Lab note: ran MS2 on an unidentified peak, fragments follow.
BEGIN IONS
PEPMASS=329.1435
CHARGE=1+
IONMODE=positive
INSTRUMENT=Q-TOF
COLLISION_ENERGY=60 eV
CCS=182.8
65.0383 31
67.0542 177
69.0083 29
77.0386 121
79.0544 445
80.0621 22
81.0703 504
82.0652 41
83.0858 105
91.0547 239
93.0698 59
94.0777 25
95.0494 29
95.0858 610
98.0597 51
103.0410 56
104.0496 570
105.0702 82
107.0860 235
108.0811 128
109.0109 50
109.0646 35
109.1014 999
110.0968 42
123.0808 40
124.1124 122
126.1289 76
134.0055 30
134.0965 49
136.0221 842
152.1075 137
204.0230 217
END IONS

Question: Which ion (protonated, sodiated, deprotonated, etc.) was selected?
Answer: [M+H]+
Question: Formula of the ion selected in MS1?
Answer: C17H21N4OS+
Question: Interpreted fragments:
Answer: 109.1014 C8H13+; 104.0496 C7H6N+; 95.0858 C7H11+; 81.0703 C6H9+; 79.0544 C6H7+
Question: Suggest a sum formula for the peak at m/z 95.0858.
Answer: C7H11+
Question: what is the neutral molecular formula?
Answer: C17H20N4OS
Question: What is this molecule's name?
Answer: N-(3-phenyl-1,2,4-thiadiazol-5-yl)-octahydro-1H-isoindole-2-carboxamide
Question: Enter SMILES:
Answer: O=C(Nc1nc(-c2ccccc2)ns1)N1CC2CCCCC2C1
